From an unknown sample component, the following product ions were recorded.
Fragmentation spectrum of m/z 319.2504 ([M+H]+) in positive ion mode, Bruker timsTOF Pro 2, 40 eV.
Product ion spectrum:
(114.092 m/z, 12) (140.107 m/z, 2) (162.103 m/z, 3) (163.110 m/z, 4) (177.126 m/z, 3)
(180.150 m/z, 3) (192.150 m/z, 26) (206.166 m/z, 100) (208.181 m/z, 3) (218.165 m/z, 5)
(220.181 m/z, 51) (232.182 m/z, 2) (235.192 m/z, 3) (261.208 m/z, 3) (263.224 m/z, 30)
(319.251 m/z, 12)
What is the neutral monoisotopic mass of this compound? 318.2420. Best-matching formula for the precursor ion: C18H31N4O+. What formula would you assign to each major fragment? 263.224 C15H27N4+; 220.181 C13H22N3+; 206.166 C12H20N3+. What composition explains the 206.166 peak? C12H20N3+. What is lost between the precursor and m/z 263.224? C3H4O. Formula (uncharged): C18H30N4O. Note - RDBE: 6. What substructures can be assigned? amide; pyrimidine. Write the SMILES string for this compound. C(C)(C)Cc1c(C)nc(N2CCCN(C(=O)CC)CC2)nc1C.
